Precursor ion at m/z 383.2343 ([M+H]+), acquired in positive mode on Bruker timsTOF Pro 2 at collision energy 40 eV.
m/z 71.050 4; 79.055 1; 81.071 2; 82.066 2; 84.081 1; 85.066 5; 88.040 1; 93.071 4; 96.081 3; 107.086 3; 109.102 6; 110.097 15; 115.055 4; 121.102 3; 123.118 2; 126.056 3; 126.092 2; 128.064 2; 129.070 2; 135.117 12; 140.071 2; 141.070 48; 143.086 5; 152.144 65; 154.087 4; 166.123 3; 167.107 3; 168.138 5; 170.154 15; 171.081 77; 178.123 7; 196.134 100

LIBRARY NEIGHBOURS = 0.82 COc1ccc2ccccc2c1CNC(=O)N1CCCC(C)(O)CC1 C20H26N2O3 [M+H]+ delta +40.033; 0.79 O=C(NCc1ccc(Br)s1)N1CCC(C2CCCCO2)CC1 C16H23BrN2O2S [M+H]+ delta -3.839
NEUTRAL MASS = 382.2256
FORMULA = C23H30N2O3
FRAGMENTS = 196.134 C11H18NO2+, 178.123 C11H16NO+, 171.081 C12H11O+, 170.154 C10H20NO+, 152.144 C10H18N+, 141.070 C11H9+, 135.117 C10H15+, 110.097 C7H12N+
GROUPS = methoxy, urea, benzene ring, piperidine
SMILES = COc1ccc2ccccc2c1CNC(=O)N1CCC(C2CCCCO2)CC1
NAME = N-[(2-methoxynaphthalen-1-yl)methyl]-4-(oxan-2-yl)piperidine-1-carboxamide
